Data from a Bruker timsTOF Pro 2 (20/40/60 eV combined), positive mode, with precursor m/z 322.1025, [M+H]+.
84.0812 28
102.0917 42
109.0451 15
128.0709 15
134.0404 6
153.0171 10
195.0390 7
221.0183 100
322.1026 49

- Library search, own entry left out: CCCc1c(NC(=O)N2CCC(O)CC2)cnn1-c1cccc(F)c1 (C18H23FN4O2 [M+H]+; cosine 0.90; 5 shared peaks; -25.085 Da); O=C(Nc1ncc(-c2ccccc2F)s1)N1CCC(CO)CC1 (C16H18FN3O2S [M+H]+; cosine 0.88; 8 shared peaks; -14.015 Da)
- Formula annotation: C15H16FN3O2S
- Substructure-indicative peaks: 109.0451 = fluorobenzyl, 84.0812 = tetrahydropyridinium (piperidine type)
- Write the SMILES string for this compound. O=C(Nc1ncc(-c2ccccc2F)s1)N1CCC(O)CC1
